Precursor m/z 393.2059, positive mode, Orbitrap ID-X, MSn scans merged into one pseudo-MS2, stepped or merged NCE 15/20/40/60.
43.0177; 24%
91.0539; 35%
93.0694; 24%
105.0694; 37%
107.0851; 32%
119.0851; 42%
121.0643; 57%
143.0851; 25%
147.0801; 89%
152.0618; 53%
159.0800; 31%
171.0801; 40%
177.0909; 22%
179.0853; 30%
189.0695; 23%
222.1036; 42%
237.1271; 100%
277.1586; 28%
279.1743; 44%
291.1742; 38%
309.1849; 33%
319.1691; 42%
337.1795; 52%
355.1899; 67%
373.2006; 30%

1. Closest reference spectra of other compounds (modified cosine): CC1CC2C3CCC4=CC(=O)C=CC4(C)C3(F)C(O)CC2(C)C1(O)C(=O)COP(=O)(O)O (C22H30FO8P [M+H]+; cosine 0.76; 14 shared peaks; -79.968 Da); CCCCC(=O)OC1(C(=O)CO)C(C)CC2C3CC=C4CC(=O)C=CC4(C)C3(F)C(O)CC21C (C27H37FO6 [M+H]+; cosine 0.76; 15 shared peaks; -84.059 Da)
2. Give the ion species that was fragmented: [M+H]+
3. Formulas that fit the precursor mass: C16H30FN4O4P (-0.6 ppm), C15H26F2N6O4 (+0.7 ppm), C22H29FO5 (-3.3 ppm); 39 CHNOPSFCl formulas within 5 ppm
4. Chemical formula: C22H29FO5
5. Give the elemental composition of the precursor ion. C22H30FO5+
6. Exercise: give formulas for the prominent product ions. 355.1899 C22H27O4+; 237.1271 C17H17O+; 152.0618 C12H8+; 147.0801 C10H11O+; 121.0643 C8H9O+
7. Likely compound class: Steroids and steroid derivatives / Hydroxysteroids
8. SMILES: CC1CC2C3CCC4=CC(=O)C=CC4(C)C3(F)C(O)CC2(C)C1(O)C(=O)CO
